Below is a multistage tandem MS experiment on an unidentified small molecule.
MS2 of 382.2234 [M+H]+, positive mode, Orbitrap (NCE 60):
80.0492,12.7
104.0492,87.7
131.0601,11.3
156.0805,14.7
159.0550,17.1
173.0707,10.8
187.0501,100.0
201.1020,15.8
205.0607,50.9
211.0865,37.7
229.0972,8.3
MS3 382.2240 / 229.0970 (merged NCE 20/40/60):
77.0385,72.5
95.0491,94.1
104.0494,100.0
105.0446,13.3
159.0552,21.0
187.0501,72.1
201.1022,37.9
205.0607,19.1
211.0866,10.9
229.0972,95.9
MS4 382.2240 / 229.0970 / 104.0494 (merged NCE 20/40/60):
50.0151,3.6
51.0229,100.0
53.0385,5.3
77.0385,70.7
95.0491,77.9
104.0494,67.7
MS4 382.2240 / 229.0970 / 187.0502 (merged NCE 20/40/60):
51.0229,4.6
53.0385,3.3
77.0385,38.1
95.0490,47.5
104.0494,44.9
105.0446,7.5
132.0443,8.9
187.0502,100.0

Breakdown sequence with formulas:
C21H28N5O2+, minus C8H15N3 gives C13H13N2O2+, minus C6H7NO2 gives C7H6N+
C21H28N5O2+, minus C8H15N3 gives C13H13N2O2+, minus C3H6 gives C10H7N2O2+
FORMULA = C21H27N5O2
SMILES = CCCOc1cn(-c2ccccc2)nc1C(=O)Nc1cc(C)nn1C(C)(C)C
